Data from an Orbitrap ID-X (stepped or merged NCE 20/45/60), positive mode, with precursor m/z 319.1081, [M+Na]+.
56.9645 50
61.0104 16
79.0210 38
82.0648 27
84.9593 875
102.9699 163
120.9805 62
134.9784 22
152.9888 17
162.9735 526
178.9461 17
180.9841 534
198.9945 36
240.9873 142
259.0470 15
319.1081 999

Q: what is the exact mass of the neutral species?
296.1195
Which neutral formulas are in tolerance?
C12H22FO5P (0.0 ppm), C8H21N6O2PS (+1.5 ppm), C14H20N2O3S (-2.0 ppm); 15 CHNOPSFCl formulas within 5 ppm
What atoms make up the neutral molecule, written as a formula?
C14H20N2O3S
Total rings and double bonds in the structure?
6
Identify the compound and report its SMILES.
COC(=O)c1nc(CCNC(=O)C(C)C2CC2)sc1C
Title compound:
methyl 2-[2-(2-cyclopropylpropanamido)ethyl]-5-methyl-1,3-thiazole-4-carboxylate
